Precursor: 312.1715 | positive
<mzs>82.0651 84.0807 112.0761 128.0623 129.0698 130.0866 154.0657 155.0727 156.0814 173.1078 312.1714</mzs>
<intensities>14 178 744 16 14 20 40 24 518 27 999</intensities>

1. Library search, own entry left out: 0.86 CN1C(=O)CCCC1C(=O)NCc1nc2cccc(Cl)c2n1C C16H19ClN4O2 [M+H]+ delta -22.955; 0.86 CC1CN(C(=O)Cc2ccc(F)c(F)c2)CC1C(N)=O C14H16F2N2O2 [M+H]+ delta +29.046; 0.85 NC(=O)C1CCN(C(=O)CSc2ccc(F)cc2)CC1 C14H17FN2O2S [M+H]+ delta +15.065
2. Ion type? [M+H]+
3. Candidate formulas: C18H21N3O2 (+2.7 ppm), C10H25N5O4S (+4.8 ppm), C12H26ClN3O4 (+9.8 ppm); 25 CHNOPSFCl formulas within 10 ppm
4. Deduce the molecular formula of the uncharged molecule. C18H21N3O2
5. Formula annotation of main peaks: 156.0814 C11H10N+; 112.0761 C6H10NO+; 84.0807 C5H10N+
6. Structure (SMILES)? CN1C(=O)CCCC1C(=O)NCCc1cccc2cccnc12
7. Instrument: Bruker timsTOF Pro 2
8. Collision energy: 20/40/60 eV combined
9. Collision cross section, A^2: 176.3
